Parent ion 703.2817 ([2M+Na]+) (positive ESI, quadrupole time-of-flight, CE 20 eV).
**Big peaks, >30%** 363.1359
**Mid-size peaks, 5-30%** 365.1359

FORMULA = C16H24N2O4S
